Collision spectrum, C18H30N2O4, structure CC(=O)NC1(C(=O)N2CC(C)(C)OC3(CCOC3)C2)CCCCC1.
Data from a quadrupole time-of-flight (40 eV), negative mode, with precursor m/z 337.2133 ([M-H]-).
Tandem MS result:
122.096  100
142.087  86
184.099  54
85.030  41
166.086  28
195.148  9
96.082  8
120.084  6
138.090  5
106.067  5
120.078  4
